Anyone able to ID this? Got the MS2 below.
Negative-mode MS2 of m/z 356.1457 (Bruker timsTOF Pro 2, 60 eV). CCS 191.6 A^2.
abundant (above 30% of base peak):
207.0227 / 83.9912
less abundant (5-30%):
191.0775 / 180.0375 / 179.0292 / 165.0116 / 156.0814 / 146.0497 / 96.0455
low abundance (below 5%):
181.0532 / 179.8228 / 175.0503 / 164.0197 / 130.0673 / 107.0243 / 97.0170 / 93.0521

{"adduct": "[M-H]-", "neutral_mass": "357.1511", "precursor_ion": "C19H22N3O2S-", "fragments": "207.0227 C9H7N2O2S-, 179.0292 C8H7N2OS-, 83.9912 C3H2NS-", "formula": "C19H23N3O2S", "rdbe": "10", "groups": "amide; lactam; benzene ring; thiazole", "smiles": "Cc1cccc(N2CC(C(=O)NC(C)(C)c3nccs3)CC2=O)c1C", "name": "1-(2,3-dimethylphenyl)-5-oxo-N-[2-(1,3-thiazol-2-yl)propan-2-yl]pyrrolidine-3-carboxamide"}
